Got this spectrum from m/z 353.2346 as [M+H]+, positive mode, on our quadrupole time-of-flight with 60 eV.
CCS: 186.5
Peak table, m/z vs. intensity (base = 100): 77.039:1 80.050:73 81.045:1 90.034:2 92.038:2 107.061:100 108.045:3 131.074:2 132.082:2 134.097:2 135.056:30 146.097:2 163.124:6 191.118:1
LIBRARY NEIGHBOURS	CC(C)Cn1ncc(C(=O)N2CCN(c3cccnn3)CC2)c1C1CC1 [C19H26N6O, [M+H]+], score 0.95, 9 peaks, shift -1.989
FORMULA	C21H28N4O
RDBE	10
SMILES	C1CC1c1c(C(=O)N2CCN(C)c3ccccc3C2)cnn1CC(C)C
